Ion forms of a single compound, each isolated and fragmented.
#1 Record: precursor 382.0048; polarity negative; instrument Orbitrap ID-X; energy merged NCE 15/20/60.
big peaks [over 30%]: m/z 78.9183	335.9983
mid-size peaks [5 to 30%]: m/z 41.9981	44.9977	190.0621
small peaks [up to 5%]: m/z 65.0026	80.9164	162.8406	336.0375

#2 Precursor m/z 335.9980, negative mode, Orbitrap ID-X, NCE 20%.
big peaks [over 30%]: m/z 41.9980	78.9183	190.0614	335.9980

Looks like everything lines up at 337.0066 from 382.0048 as [M+HCOO]-, 337.0053 from 335.9980 as [M-H]- neutral.
Question: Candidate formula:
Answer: C13H12BrN3O3
Question: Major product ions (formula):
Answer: from the [M-H]- precursor, 190.0614 C9H8N3O2-, 78.9183 Br-, 41.9980 CNO-
Question: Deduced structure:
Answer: O=C(NCCNC(=O)c1ccc(Br)o1)c1cccnc1
